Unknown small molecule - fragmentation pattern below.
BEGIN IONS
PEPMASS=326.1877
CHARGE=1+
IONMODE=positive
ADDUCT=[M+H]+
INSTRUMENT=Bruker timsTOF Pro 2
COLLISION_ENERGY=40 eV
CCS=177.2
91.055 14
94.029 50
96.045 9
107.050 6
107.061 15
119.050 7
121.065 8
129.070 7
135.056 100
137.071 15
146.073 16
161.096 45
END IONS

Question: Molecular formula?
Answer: C19H23N3O2
Question: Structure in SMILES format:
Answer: COc1cccc(C2CC(N(C)C(=O)c3cnc(C)nc3C)C2)c1
